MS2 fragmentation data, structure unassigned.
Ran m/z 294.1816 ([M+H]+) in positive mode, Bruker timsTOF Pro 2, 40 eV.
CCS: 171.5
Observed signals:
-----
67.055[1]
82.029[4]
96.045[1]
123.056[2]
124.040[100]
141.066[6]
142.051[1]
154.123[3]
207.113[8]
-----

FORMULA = C15H23N3O3
SMILES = Cc1nc(C(=O)NC2CCCC2N2CCC(O)C2)c(C)o1
NAME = N-[(1R,2S)-2-(3-hydroxypyrrolidin-1-yl)cyclopentyl]-2,5-dimethyl-1,3-oxazole-4-carboxamide
